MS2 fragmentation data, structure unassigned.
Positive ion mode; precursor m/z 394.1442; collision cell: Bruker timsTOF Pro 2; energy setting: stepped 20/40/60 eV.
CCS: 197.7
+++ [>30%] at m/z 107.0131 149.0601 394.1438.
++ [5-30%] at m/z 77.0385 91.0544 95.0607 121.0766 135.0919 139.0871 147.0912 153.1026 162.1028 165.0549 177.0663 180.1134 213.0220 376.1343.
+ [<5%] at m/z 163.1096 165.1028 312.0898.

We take [M+H]+, so the intact neutral weighs 394.1442 - 1.0073 = 393.1369 Da.
Taking C18H23N3O5S from the 129 candidates at 10 ppm (+2.8 ppm error, RDBE 9).
Interpreting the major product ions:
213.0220 C9H9O4S+, loss of C9H15N3O
153.1026 C8H13N2O+, loss of C10H11NO4S
149.0601 C9H9O2+, loss of C9H15N3O3S
139.0871 C7H11N2O+, loss of C11H13NO4S
135.0919 C8H11N2+, loss of C10H13NO5S
107.0131 C6H3O2+, loss of C12H21N3O3S
95.0607 C5H7N2+, loss of C13H17NO5S
Fragment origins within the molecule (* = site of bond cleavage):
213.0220 *S(=O)(=O)c1ccc2c(c1)OCCCO2
149.0601 *c1ccc2c(c1)OCCCO2
139.0871 *C(CO)C(*)c1cnn(C)c1
95.0607 *C(*)c1cnn(C)c1
Compound: c1(C2CN(S(=O)(=O)c3ccc4c(c3)OCCCO4)CC2CO)cnn(C)c1; Formula: C18H23N3O5S
